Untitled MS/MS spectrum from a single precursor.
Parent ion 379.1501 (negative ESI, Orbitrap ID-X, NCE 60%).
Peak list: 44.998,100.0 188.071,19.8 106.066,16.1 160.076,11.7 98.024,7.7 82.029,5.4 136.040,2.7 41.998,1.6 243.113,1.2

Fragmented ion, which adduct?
[M+HCOO]-
What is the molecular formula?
C17H22N2O5
Structure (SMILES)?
CCOC(=O)CCC(=O)NCC1CN(c2ccc(C)cc2)C(=O)O1
